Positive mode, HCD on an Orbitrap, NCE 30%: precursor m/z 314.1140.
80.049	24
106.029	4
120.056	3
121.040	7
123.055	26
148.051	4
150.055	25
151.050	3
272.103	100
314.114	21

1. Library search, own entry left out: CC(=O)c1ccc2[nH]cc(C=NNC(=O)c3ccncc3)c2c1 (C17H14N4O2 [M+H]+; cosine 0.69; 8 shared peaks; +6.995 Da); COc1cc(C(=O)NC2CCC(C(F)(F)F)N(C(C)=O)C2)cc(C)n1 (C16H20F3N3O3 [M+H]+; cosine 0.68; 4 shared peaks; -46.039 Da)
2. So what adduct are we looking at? [M+H]+
3. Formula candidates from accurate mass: C16H15N3O4 (+1.5 ppm), C13H19ClF3NO2 (+3.5 ppm), C12H19F3NO3P (+4.0 ppm), C15H20ClNO4 (-4.4 ppm), C10H16N7O3P (+4.8 ppm); 22 CHNOPSFCl formulas within 5 ppm
4. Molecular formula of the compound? C16H15N3O4
5. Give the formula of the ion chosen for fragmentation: C16H16N3O4+
6. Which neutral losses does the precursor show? C2H2O (ketene) to 272.103
7. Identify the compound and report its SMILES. COc1cc(C=NNC(=O)c2ccncc2)ccc1OC(C)=O
